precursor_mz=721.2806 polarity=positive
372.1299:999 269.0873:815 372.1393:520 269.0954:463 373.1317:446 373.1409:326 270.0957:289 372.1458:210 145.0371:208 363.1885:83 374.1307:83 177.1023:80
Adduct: [2M+Na]+
Composition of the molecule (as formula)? C17H23N3O3S
Output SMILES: O=C(COc1ccccc1)N1CCC(NC(=O)N2CCSCC2)C1
Instrument: Bruker timsTOF Pro 2
Which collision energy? 60 eV
Collision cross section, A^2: 259.6
